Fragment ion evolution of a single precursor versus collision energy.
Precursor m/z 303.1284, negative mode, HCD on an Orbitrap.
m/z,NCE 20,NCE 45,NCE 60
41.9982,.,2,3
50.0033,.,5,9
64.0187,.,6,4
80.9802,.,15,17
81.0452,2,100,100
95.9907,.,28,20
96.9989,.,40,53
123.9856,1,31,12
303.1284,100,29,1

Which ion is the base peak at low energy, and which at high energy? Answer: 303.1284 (C15H19N4OS-) and 81.0452 (C4H5N2-), respectively.
1. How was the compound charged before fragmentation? [M-H]-
2. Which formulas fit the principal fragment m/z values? 123.9856 C5H2NOS-; 96.9989 C4H3NS-; 95.9907 C4H2NS-; 81.0452 C4H5N2-; 80.9802 C4HS-
3. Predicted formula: C15H20N4OS
4. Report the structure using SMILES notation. Cc1nccn1CC1CCN(C(=O)Nc2cccs2)CC1
